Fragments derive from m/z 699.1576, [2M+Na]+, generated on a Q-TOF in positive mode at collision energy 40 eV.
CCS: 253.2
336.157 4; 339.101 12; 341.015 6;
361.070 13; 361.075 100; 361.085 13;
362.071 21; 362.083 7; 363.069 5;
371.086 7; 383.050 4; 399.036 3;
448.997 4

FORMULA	C17H14N4O2S
